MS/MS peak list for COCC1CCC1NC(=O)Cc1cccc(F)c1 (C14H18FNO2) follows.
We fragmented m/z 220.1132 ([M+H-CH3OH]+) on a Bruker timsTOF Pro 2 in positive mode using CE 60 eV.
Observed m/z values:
Tall [30-100%]: 83.0299 / 109.0452 [C7H6F+]. Medium [5-30%]: 89.0389 [C7H5+].
